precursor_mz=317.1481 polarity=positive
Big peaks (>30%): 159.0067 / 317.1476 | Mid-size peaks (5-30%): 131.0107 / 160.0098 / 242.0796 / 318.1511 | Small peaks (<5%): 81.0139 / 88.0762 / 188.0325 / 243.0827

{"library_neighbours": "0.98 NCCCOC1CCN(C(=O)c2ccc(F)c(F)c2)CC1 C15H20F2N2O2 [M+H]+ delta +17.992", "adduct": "[M+H]+", "candidate_formulas": "C14H24ClF3O2 (-2.7 ppm), C15H19F3N2O2 (+3.0 ppm), C11H26Cl2N4O2 (-7.8 ppm), C8H16F4N8O (+7.9 ppm), C10H17F5N6 (-8.4 ppm); 43 CHNOPSFCl formulas within 10 ppm", "formula": "C15H19F3N2O2", "fragments": "242.0796 C12H11F3NO+, 159.0067 C7H2F3O+, 131.0107 C6H2F3+", "groups": "amide; primary amine; benzene ring; piperidine; aryl fluoride", "smiles": "NCCCOC1CCN(C(=O)c2ccc(F)c(F)c2F)CC1", "name": "3-{[1-(2,3,4-trifluorobenzoyl)piperidin-4-yl]oxy}propan-1-amine", "instrument": "Bruker timsTOF Pro 2", "collision_energy": "stepped 20/40/60 eV", "ccs": "166.0"}
